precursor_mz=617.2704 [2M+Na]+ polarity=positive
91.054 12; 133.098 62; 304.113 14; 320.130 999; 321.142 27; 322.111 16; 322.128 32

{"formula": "C15H23NO3S", "smiles": "Cc1cc(C)c(C)c(S(=O)(=O)NCC(O)C2CC2)c1C", "instrument": "Bruker timsTOF Pro 2", "collision_energy": "60 eV", "ccs": "252.6"}
